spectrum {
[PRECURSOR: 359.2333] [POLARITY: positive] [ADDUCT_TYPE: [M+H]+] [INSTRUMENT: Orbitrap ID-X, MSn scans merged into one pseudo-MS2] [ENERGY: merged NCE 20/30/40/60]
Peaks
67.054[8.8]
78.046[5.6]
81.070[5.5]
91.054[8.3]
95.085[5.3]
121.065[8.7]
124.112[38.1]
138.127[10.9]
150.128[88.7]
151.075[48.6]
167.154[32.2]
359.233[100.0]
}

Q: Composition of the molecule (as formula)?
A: C21H30N2O3
Q: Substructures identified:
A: amide; methoxy; tertiary amine; benzene ring; pyrrolidine
Q: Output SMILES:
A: COc1ccc(CCC(=O)N2CC(N3CC4CCCC4C3)C2)c(OC)c1
